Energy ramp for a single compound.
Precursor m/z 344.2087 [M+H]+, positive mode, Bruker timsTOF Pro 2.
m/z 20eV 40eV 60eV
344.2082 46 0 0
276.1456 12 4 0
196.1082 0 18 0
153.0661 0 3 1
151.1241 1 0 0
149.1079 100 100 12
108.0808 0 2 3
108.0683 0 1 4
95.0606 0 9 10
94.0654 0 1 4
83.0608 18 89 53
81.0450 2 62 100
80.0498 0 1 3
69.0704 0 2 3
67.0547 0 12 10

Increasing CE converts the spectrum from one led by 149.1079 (C9H13N2+) to one led by 81.0450 (C4H5N2+).
1. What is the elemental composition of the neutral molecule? C18H25N5O2
2. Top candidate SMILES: Cc1nnc(C23COCC2CN(Cc2ccnn2C2CCCC2)C3)o1
